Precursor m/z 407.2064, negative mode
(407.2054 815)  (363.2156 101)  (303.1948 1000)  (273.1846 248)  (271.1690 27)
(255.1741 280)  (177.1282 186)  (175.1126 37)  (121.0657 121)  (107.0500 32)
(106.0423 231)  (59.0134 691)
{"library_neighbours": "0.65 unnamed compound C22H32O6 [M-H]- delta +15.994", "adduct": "[M-H]-", "neutral_mass": "408.2148", "formula": "C22H32O7", "diagnostic_ions": "59.0134 = acetate or sugar cross-ring ion", "rdbe": "7", "class": "Naphthofurans", "groups": "ester; lactone; alcohol", "smiles": "CC(=O)OC1C(O)C2C(C)C3=CC(=O)OC3(O)CC2C2(C)CCCC(C)(CO)C12", "instrument": "Orbitrap ID-X, MSn scans merged into one pseudo-MS2", "collision_energy": "NCE 20/40/45/60 merged"}
